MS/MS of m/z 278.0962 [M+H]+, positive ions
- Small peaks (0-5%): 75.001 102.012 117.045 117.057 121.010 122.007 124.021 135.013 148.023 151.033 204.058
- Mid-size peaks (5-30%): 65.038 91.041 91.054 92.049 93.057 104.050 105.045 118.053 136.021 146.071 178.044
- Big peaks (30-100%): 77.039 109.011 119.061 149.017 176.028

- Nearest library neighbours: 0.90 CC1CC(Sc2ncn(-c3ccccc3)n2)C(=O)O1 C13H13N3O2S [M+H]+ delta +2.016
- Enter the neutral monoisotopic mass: 277.0885
- What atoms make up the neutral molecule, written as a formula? C13H15N3O2S
- Precursor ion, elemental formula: C13H16N3O2S+
- Which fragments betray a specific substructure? 77.039 = phenyl
- Proposed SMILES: CCOC(=O)C(C)Sc1ncn(-c2ccccc2)n1
- Instrument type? Bruker timsTOF Pro 2
- Which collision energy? 60 eV
- Collision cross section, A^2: 160.1
